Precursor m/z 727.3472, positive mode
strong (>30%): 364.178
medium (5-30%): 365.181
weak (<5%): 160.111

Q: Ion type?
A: [2M+H]+
Q: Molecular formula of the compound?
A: C20H21N5O2
Q: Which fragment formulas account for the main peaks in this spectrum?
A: 364.178 C20H22N5O2+; 160.111 C11H14N+
Q: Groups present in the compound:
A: amide, benzene ring, piperidine, pyrrolidine, pyrazole, pyrimidine
Q: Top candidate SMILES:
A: Cn1ncc2c(=O)[nH]c(CCC(=O)N3CC4CC4(c4ccccc4)C3)nc21
Q: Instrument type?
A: Bruker timsTOF Pro 2
Q: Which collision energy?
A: 20 eV
Q: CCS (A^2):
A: 270.2
